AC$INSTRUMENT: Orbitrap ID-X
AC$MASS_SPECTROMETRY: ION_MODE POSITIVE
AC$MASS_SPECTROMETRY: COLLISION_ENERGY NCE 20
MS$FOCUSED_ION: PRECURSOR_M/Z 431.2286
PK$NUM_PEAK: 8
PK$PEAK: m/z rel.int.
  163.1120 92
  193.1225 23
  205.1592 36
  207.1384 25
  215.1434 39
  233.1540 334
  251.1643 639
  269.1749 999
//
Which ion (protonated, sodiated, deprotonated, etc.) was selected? [M+H]+
Formula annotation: C21H34O9
Fragment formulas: 269.1749 C15H25O4+, 251.1643 C15H23O3+, 233.1540 C15H21O2+
Losses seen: C6H10O5 (an anhydrohexose) to 269.1749; C6H12O6 (a hexose) to 251.1643
Which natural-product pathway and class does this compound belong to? Terpenoids / Sesquiterpenoids / Guaiane sesquiterpenoids
In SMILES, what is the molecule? CC1=C2CC(O)(C(C)(C)O)C(OC3OC(CO)C(O)C(O)C3O)CC(C)C2CC1=O
What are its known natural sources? Gardenia jasminoides
